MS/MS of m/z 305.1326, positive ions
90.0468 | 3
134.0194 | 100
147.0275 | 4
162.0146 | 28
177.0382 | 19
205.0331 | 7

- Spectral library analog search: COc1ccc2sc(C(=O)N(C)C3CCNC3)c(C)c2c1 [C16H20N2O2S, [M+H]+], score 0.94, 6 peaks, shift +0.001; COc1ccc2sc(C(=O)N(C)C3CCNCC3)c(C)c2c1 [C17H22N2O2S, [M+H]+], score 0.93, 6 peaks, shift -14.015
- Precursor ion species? [M+H]+
- Mass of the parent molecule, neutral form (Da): 304.1245
- Identify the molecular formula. C16H20N2O2S
- Determine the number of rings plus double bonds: 8
- Which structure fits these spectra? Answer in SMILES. COc1ccc2sc(C(=O)N3CCC(N)CC3)c(C)c2c1
- Instrument: Bruker timsTOF Pro 2
- Collision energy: 60 eV
- CCS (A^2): 172.1
